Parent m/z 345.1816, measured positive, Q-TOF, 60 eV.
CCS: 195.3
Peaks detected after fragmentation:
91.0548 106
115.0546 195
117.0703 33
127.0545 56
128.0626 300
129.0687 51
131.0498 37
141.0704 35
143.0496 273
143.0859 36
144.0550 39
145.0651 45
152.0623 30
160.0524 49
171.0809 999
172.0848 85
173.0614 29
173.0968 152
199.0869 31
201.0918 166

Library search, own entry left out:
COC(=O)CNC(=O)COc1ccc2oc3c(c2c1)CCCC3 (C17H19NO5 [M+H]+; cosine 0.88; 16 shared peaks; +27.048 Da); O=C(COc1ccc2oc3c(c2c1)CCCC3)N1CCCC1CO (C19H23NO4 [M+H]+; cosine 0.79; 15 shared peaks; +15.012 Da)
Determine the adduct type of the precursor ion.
[M+H]+
Monoisotopic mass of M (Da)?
344.1736
Q: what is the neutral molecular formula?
C19H24N2O4
Give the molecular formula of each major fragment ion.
201.0918 C13H13O2+, 173.0968 C12H13O+, 171.0809 C12H11O+, 160.0524 C10H8O2+, 143.0496 C10H7O+, 128.0626 C10H8+, 127.0545 C10H7+, 115.0546 C9H7+
What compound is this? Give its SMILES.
CCCNC(=O)CNC(=O)COc1ccc2oc3c(c2c1)CCCC3
